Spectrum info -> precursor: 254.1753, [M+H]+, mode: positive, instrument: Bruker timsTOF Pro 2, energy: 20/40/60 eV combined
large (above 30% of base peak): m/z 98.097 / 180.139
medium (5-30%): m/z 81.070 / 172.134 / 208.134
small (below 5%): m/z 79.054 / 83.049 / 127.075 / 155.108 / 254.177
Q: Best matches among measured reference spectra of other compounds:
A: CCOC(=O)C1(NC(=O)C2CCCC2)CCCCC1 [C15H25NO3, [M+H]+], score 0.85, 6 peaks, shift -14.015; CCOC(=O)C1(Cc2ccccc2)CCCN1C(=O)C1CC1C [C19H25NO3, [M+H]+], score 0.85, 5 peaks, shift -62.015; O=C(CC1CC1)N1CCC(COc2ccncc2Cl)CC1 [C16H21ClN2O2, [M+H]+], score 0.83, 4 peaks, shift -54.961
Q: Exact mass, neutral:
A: 253.1678
Q: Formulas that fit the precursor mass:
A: C14H23NO3 (+0.9 ppm), C11H24FNO4 (-3.6 ppm), C8H24N5O2P (+5.0 ppm), C7H20FN7O2 (+7.0 ppm); 8 CHNOPSFCl formulas within 10 ppm
Q: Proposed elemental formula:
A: C14H23NO3
Q: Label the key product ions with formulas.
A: 180.139 C11H18NO+, 172.134 C9H18NO2+, 98.097 C6H12N+
Q: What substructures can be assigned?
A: ester; amide
Q: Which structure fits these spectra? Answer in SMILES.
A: CCOC(=O)C1(NC(=O)C2CCC2)CCCCC1
